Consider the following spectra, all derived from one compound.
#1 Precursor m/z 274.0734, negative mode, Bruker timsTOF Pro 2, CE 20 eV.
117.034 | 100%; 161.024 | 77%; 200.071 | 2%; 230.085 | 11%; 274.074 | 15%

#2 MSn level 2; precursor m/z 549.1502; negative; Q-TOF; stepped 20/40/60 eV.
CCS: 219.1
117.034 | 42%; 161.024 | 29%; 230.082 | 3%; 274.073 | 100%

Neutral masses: 275.0807 from 274.0734 as [M-H]-; 275.0787 from 549.1502 as [2M-H]-.
- What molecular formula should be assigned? C14H13NO5
- For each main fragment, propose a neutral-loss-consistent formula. from the [2M-H]- precursor, 274.073 C14H12NO5-; 117.034 C8H5O-
- Assigned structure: O=C(O)C1COCCN1C(=O)c1cc2ccccc2o1
